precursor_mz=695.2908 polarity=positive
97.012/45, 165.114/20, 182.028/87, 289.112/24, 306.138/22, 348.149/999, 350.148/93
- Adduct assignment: [2M+H]+
- Exact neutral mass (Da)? 347.1416
- Provide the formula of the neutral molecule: C16H21N5O2S
- Major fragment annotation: 348.149 C16H22N5O2S+; 97.012 C5H5S+
- Give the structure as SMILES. CC(=O)NCc1ccc(C(=O)N2CCn3c(nnc3C(C)C)C2)s1
- Name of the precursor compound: N-({5-[3-(propan-2-yl)-5H,6H,7H,8H-[1,2,4]triazolo[4,3-a]pyrazine-7-carbonyl]thiophen-2-yl}methyl)acetamide
- Instrument: Bruker timsTOF Pro 2
- CE: 20/40/60 eV combined
- Collision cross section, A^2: 235.3
